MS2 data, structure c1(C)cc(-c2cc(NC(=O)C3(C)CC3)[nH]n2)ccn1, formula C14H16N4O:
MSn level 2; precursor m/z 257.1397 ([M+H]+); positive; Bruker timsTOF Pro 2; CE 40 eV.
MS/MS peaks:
118.0659:999 145.0770:862 93.0579:860[C6H7N+] 239.1294:400[C14H15N4+] 201.0771:380[C10H9N4O+] 185.0829:374[C10H9N4+] 174.0907:349 131.0735:291 229.1448:275[C13H17N4+] 120.0813:245 130.0655:180
CCS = 165.6
